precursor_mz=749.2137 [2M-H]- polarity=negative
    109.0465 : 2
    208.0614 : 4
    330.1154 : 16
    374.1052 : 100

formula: C19H18FNO6
smiles: COc1cc(C(=O)NC(Cc2ccc(F)cc2)C(=O)O)cc2c1OCCO2
instrument: Bruker timsTOF Pro 2
collision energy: 20/40/60 eV combined
ccs: 261.9
